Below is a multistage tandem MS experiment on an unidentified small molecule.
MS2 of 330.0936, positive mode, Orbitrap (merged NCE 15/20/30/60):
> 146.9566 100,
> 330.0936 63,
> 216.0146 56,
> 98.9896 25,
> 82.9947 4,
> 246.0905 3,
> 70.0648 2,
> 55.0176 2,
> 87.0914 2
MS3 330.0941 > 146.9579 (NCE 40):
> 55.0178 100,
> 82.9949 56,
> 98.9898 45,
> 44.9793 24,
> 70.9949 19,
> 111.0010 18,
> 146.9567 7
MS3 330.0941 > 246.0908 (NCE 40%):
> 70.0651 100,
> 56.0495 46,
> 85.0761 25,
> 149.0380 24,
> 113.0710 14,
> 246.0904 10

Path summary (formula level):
C13H20N3O3S2+ -(C9H17N3O)-> C4H3O2S2+
C13H20N3O3S2+ -(C4H4S)-> C9H16N3O3S+
Q: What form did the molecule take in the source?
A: [M+H]+
Q: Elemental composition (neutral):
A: C13H19N3O3S2
Q: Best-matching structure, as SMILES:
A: O=C(C1CCCN1S(=O)(=O)c1cccs1)N1CCNCC1
